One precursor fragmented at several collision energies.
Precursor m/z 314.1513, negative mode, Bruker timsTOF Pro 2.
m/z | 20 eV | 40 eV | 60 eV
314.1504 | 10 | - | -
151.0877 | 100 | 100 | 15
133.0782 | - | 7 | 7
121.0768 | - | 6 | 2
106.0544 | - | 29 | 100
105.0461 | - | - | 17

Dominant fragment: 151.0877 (C8H11N2O-) at low energy, 106.0544 (C6H6N2-) at high energy.
Q: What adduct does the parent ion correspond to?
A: [M-H]-
Q: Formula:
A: C17H21N3O3
Q: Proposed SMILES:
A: O=C(NCc1cccc(CO)c1)C1CCCOC1c1cn[nH]c1
